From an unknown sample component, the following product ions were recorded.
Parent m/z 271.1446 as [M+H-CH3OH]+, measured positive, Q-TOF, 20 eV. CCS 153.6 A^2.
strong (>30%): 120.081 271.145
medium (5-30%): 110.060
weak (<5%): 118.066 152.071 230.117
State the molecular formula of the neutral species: C17H22N2O3. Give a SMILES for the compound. COCc1ccccc1CNC(=O)CCc1c(C)noc1C.
